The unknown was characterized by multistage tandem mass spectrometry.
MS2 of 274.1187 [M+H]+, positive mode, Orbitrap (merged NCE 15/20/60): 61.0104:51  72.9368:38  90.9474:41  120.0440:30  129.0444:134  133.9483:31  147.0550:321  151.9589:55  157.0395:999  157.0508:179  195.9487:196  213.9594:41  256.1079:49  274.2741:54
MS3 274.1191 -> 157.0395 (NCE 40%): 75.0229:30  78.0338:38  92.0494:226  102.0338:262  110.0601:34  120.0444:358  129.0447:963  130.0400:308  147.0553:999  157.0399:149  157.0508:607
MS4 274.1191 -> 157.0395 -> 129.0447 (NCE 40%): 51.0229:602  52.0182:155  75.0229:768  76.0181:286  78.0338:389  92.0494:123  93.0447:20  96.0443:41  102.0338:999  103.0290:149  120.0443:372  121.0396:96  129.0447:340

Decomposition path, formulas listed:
C14H16N3O3+ -(C5H11NO2)-> C9H5N2O+ -(CO)-> C8H5N2+
FORMULA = C14H15N3O3
SMILES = O=C(O)CCCCNC(=O)c1ccc2nccnc2c1
